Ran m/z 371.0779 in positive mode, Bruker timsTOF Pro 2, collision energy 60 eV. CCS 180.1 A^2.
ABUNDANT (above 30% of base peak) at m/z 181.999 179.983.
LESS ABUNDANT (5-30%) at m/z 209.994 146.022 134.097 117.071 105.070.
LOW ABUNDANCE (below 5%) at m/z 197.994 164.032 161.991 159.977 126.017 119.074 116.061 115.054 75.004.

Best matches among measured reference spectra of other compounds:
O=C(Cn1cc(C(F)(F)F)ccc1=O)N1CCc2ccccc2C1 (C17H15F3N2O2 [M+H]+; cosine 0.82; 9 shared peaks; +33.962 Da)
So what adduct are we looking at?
[M+H]+
What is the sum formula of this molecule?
C17H14ClF3N2O2
PRECURSOR_FORMULA:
C17H15ClF3N2O2+
Interpreted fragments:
181.999 C6H4ClF3N+; 179.983 C6H2ClF3N+; 134.097 C9H12N+
Molecular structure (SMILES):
O=C(Cn1cc(C(F)(F)F)cc(Cl)c1=O)N1CCc2ccccc2C1
